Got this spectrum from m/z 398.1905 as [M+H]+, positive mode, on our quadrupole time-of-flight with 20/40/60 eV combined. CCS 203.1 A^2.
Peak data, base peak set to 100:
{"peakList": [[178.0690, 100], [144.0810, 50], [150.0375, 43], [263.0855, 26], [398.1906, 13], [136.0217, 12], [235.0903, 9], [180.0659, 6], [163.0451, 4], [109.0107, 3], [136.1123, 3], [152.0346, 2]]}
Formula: C22H27N3O2S
Smiles: Cc1cc(C)c(NC(=O)CNC(=O)CN2CCCSc3ccccc32)c(C)c1
